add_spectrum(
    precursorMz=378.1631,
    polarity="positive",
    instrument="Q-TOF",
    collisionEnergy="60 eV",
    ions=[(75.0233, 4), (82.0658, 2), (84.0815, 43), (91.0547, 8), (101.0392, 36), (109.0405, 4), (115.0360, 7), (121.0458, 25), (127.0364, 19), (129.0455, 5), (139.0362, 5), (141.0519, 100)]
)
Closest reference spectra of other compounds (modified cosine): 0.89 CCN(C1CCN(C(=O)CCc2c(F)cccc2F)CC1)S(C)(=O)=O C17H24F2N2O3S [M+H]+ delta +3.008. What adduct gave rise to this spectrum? [M+H]+. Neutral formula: C19H21F2N3O3. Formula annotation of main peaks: 141.0519 C8H7F2+; 127.0364 C7H5F2+; 84.0815 C5H10N+. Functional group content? carboxylic acid; amide; benzene ring; piperidine; pyrazole; aryl fluoride. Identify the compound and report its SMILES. Cc1c(C(=O)O)cnn1C1CCN(C(=O)CCc2cccc(F)c2F)CC1.
